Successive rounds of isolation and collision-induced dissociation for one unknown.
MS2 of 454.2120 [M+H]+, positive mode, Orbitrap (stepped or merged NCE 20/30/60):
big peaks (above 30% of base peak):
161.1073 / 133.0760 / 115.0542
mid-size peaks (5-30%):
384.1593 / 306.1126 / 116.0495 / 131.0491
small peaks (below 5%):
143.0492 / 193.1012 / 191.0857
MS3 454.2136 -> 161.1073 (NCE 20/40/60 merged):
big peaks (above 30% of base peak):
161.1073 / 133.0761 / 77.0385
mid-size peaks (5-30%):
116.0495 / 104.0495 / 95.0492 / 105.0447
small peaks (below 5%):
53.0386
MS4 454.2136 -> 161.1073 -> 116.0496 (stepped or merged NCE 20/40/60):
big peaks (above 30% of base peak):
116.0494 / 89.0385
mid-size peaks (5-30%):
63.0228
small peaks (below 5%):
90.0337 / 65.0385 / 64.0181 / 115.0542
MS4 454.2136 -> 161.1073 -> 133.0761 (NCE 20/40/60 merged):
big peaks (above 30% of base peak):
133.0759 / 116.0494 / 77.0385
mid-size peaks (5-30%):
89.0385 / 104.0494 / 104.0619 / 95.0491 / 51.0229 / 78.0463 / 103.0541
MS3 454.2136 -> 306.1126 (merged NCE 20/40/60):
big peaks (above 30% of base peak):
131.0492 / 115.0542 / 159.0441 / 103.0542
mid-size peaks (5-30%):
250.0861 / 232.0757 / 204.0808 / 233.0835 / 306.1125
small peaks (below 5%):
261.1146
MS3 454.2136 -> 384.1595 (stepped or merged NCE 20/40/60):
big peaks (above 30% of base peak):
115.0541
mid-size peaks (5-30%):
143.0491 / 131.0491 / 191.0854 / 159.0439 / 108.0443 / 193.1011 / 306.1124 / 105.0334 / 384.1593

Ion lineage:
C28H28N3O3+ -(C18H15NO3)-> C10H13N2+ -(C2H7N)-> C8H6N+
C28H28N3O3+ -(C18H15NO3)-> C10H13N2+ -(C2H4)-> C8H9N2+
C28H28N3O3+ -(C9H12N2)-> C19H16NO3+
C28H28N3O3+ -(C3H6N2)-> C25H22NO3+
Q: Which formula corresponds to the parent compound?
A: C28H27N3O3
Q: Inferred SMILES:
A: CCOc1ccc(N2C(=O)C3C(c4ccccc4)N4CCCN4C3(c3ccccc3)C2=O)cc1
Q: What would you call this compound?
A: 2-(4-ethoxyphenyl)-3a,9-diphenylperhydro-pyrazolo[1,2-a]pyrrolo[3,4-c]pyrazole-1,3-dione
